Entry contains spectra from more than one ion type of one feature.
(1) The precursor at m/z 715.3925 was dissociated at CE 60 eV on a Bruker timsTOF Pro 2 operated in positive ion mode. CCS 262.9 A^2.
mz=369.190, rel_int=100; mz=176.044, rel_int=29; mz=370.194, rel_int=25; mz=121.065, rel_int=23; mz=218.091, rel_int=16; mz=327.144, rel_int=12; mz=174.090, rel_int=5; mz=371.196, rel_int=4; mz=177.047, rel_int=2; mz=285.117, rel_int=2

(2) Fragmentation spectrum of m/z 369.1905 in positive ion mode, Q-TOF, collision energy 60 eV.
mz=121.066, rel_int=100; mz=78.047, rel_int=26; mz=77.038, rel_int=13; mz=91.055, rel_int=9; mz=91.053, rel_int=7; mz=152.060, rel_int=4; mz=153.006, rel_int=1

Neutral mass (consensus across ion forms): 346.2016 from 715.3925 as [2M+Na]+, 346.2013 from 369.1905 as [M+Na]+
Question: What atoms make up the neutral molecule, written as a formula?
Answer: C18H26N4O3
Question: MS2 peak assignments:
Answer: from the [2M+Na]+ precursor, 369.190 C18H26N4NaO3+, 327.144 C15H20N4NaO3+, 218.091 C9H13N3NaO2+, 176.044 C6H7N3NaO2+, 121.065 C8H9O+
Question: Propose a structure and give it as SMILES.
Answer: c1cc(CN(C)C(=O)NCCCc2nc(C(C)C)no2)ccc1OC
